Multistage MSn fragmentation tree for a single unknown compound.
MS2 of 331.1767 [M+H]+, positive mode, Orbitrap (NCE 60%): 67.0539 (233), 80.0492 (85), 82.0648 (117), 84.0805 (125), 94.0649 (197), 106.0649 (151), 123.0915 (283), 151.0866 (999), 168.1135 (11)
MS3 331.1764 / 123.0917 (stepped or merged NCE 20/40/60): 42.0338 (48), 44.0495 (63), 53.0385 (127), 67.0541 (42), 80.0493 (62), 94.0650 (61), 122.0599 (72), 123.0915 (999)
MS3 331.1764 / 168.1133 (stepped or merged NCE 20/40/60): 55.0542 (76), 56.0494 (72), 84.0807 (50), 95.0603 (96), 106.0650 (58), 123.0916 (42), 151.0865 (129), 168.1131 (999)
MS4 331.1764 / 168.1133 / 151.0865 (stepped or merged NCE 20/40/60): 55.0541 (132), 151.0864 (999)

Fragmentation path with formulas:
C17H23N4O3+, minus C10H12N2O3 gives C7H11N2+
C17H23N4O3+, minus C9H9NO2 gives C8H14N3O+, minus H3N gives C8H11N2O+
Formula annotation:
C17H22N4O3
SMILES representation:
COc1ccc(C)cc1NC(=O)N1CCC(c2cc(N)on2)CC1
Identified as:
4-(5-AMINO-1,2-OXAZOL-3-YL)-N-(2-METHOXY-5-METHYLPHENYL)PIPERIDINE-1-CARBOXAMIDE
